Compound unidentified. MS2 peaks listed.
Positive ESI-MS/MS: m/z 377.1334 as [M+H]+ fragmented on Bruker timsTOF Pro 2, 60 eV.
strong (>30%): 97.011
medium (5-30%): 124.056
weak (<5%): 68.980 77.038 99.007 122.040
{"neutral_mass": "376.1257", "fragments": "124.056 C7H7FN+, 97.011 C5H5S+", "formula": "C19H21FN2O3S", "rdbe": "10", "groups": "amide; lactam; methoxy; benzene ring; thiophene; aryl fluoride", "name": "1-(2-fluorophenyl)-N-(2-methoxyethyl)-5-oxo-N-[(thiophen-2-yl)methyl]pyrrolidine-3-carboxamide", "smiles": "COCCN(Cc1cccs1)C(=O)C1CC(=O)N(c2ccccc2F)C1"}
